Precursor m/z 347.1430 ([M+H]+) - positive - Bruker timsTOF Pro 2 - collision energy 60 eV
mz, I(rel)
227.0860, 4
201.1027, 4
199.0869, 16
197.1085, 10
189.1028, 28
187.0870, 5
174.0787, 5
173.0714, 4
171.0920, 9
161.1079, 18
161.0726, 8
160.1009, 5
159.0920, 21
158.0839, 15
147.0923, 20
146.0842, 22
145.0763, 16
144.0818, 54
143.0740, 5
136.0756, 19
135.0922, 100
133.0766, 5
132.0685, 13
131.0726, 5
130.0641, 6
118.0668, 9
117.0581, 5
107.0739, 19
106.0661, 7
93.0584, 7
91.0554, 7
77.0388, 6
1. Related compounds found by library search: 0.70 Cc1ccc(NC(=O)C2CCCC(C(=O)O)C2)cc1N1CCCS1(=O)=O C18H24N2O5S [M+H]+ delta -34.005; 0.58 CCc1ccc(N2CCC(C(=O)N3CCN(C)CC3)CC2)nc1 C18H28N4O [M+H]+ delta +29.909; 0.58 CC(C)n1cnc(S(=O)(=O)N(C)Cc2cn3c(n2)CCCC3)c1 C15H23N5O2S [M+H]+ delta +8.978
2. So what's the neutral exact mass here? 346.1351
3. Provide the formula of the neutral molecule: C18H22N2O3S
4. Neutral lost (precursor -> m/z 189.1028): C7H10O2S
5. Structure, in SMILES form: C1CCN(c2cc(NC(=O)C3CC4C=CC3C4)ccc2C)S1(=O)=O
